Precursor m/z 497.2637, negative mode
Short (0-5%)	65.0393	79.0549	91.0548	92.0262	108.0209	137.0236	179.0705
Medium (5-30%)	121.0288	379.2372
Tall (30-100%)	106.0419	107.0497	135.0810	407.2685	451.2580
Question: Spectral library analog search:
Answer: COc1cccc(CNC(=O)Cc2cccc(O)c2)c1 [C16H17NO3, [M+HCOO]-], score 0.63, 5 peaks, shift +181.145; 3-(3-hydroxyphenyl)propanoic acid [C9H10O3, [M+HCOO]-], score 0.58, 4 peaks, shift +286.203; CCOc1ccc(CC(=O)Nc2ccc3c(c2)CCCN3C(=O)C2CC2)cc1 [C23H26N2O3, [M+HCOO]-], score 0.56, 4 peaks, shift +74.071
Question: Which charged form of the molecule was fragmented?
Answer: [M+HCOO]-
Question: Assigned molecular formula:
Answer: C27H36N2O4
Question: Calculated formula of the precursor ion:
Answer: C28H37N2O6-
Question: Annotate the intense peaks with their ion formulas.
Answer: 451.2580 C27H35N2O4-, 407.2685 C26H35N2O2-, 135.0810 C9H11O-, 107.0497 C7H7O-, 106.0419 C7H6O-
Question: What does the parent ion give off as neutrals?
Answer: CH2O2 (formic acid from the adduct) to 451.2580
Question: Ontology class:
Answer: Piperidines / Phenylpiperidines
Question: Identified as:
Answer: Repaglinide
Question: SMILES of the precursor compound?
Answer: CCOc1cc(CC(=O)NC(CC(C)C)c2ccccc2N2CCCCC2)ccc1C(=O)O
Question: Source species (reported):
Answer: Salvia regla
Question: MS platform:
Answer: Orbitrap ID-X, MSn scans merged into one pseudo-MS2
Question: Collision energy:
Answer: NCE 15/20/40/60 merged
